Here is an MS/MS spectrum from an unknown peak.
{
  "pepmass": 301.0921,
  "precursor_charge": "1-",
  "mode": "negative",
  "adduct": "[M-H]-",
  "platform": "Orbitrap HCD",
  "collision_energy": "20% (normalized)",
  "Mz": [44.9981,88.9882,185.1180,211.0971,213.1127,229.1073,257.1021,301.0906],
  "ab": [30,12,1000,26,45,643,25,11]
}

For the [M-H]- case the neutral comes to 301.0921 + 1.0073 = 302.0994 Da.
24 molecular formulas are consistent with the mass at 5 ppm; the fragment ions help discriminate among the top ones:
C14H19FO4S +1.9 ppm, 100%
C11H20F2O5S -1.9 ppm, 99%
C12H21F3OS2 +2.6 ppm, 96%
C13H18O8 -2.6 ppm, 100%
C10H18F3N2O3P -4.4 ppm, 95%
Candidate C13H18O8 preferred (-2.6 ppm, RDBE 5); candidates such as C14H19FO4S achieve the same coverage only with more heteroatom kinds.
Going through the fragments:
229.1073 C11H17O5-, loss of C2O3
213.1127 C11H17O4-, loss of C2O4
185.1180 C10H17O3-, loss of C3O5
44.9981 CHO2-, loss of C12H16O6
Substructure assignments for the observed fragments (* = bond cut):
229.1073 *OCCCCCCC(C(=C)C(=O)O)C(=O)O
213.1127 *CCCCCCC(C(=C)C(=O)O)C(=O)O
Compound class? Organic acids and derivatives > Carboxylic acids and derivatives > Tetracarboxylic acids and derivatives
These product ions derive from C=C(C(=O)O)C(CCCCCCOC(=O)C(=O)O)C(=O)O, molecular formula C13H18O8.
